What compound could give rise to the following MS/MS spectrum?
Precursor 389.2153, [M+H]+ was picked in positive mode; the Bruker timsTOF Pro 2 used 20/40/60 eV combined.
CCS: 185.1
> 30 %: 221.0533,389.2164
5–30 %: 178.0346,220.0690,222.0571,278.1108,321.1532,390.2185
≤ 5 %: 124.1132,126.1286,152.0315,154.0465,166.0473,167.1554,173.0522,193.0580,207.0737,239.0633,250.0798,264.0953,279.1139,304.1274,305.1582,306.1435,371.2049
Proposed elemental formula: C21H26F2N4O
Molecular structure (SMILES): Cc1cc(C(=O)N2CCCN(C3CCCC3)CC2)nn1-c1ccc(F)cc1F
